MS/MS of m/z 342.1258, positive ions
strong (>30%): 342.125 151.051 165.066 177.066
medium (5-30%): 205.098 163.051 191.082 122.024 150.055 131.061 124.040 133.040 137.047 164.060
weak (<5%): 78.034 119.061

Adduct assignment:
[M+H]+
Elemental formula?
C18H16FN3O3
Give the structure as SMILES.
N#Cc1ccc(OC2CCN(c3ccc(C(=O)O)cn3)CC2)c(F)c1
Known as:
6-[4-(4-cyano-2-fluorophenoxy)piperidin-1-yl]pyridine-3-carboxylic acid
Instrument:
Bruker timsTOF Pro 2
Collision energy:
20/40/60 eV combined
CCS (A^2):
186.9
